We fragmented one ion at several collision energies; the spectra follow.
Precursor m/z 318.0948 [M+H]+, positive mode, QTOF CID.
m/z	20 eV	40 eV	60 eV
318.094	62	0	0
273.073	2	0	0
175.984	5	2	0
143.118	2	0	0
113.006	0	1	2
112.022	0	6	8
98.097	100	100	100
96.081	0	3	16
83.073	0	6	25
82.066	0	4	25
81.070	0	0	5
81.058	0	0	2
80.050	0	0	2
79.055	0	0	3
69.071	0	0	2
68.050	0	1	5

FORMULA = C12H19N3O3S2
SMILES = CC1(C)CCNC1C(=O)NCc1ccc(S(N)(=O)=O)s1
